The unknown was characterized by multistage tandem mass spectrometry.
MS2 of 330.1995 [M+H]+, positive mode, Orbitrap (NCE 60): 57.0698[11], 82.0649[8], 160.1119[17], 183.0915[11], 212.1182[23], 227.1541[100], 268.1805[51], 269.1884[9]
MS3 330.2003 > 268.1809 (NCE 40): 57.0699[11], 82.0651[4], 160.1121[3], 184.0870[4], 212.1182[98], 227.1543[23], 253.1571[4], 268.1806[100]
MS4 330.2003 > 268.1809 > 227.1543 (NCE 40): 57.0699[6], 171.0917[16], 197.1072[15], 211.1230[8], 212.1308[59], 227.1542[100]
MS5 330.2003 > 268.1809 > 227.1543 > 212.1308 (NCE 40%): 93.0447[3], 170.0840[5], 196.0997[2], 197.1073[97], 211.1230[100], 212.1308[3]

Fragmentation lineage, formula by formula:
C19H28N3S+ -(C2H6S)-> C17H22N3+ -(C2H3N)-> C15H19N2+ -(CH3)-> C14H16N2+
FORMULA: C19H27N3S
SMILES: CCSC1=NC2(CCNCC2)N=C1c1ccc(C(C)(C)C)cc1
